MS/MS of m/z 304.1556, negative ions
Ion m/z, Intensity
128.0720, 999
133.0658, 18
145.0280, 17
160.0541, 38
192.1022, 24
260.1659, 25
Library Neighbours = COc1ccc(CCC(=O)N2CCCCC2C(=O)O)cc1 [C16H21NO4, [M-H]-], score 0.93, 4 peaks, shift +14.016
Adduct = [M-H]-
Formula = C17H23NO4
Fragments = 160.0541 C10H8O2-; 128.0720 C6H10NO2-
Groups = carboxylic acid, amide, methoxy, benzene ring, piperidine
Smiles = COc1cccc(C(C)CC(=O)N2CCC(C(=O)O)CC2)c1
Instrument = Bruker timsTOF Pro 2
Collision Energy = 40 eV
Ccs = 175.8
